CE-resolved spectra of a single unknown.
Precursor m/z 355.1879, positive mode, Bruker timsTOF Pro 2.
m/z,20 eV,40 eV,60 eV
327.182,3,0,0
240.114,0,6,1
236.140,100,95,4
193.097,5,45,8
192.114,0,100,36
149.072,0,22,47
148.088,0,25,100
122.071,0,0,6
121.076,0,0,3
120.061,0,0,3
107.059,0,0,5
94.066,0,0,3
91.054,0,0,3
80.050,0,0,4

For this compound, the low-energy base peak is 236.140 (C12H18N3O2+) and the high-energy base peak is 148.088 (C8H10N3+).
ADDUCT: [M+H]+
FRAGMENTS: 236.140 C12H18N3O2+, 193.097 C10H13N2O2+, 192.114 C10H14N3O+, 149.072 C8H9N2O+, 148.088 C8H10N3+
FORMULA: C18H22N6O2
SMILES: c1(C(=O)NCCn2nnc3ccccc32)nn(C)c2c1CC(C)OC2C
